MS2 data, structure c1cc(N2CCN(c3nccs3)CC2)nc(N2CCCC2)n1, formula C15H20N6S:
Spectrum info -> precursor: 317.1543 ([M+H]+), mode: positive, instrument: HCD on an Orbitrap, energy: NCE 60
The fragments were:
BIG PEAKS (>30%) | 127.0321 [C5H7N2S+]; 153.0477 [C7H9N2S+]; 191.1289 [C10H15N4+]
MID-SIZE PEAKS (5-30%) | 100.0212; 122.0709 [C6H8N3+]; 148.0866 [C8H10N3+]; 149.0819 [C7H9N4+]; 164.1181; 189.1133 [C10H13N4+]; 217.1448 [C12H17N4+]; 317.1545 [C15H21N6S+]
SMALL PEAKS (<5%) | 58.9947; 86.0055 [C3H4NS+]; 95.0600; 129.0113; 163.1102
